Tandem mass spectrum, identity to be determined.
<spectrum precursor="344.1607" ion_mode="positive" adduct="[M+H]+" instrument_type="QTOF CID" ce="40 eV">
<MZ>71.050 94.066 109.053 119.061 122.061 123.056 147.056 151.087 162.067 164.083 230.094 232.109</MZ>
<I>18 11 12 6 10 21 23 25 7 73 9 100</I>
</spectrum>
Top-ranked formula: C18H21N3O4
Translate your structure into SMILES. C(Oc1ccc(NC(=O)CC2CCCO2)cc1)c1noc(C2CC2)n1
